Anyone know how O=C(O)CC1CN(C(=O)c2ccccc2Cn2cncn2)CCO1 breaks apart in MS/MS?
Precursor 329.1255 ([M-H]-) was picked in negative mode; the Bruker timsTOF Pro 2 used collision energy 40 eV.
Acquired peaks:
s (>30%) at m/z 131.061,68.025.
m (5-30%) at m/z 184.052,202.061.
w (<5%) at m/z 157.053,158.072,158.060.
